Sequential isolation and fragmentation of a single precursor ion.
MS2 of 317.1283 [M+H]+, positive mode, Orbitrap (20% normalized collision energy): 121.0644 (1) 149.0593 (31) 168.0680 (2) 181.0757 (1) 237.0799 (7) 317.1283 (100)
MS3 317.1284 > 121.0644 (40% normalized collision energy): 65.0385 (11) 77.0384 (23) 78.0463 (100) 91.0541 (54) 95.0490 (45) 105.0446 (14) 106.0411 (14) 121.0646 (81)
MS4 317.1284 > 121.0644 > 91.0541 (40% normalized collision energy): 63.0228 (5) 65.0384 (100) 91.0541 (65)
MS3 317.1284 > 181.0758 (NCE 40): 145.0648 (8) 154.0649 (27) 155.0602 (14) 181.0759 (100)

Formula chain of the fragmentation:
C20H17N2O2+ -(C12H8N2O)-> C8H9O+ -(CH2O)-> C7H7+
C20H17N2O2+ -(C8H8O2)-> C12H9N2+
1. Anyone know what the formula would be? C20H16N2O2
2. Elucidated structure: CC(=O)Oc1ccc(Cn2cnc3cc4ccccc4cc32)cc1
